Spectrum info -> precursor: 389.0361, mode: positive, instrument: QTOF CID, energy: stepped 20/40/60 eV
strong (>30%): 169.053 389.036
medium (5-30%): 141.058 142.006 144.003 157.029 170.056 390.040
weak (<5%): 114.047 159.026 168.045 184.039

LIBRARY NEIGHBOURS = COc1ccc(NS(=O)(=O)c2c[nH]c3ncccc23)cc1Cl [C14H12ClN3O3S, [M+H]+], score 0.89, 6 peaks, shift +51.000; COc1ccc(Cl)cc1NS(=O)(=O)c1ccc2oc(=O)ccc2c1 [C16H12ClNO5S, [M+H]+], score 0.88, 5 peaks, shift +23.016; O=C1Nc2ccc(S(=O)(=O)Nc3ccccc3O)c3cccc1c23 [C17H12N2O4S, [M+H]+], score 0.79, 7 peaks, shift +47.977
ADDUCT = [M+H]+
NEUTRAL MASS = 388.0285
CANDIDATE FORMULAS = C18H13ClN2O4S (+0.9 ppm), C16H15ClFO6P (+2.4 ppm), C16H9FN4O5S (+2.7 ppm), C13H17Cl2F2N2O3P (-8.7 ppm); 233 CHNOPSFCl formulas within 10 ppm
FORMULA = C18H13ClN2O4S
FRAGMENTS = 168.045 C11H6NO+, 142.006 C6H5ClNO+
SMILES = COc1ccc(NS(=O)(=O)c2ccc3c4c(cccc24)C(=O)N3)cc1Cl
NAME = N-(3-chloro-4-methoxyphenyl)-3-oxo-2-azatricyclo[6.3.1.0,4,12]dodeca-1(11),4(12),5,7,9-pentaene-9-sulfonamide
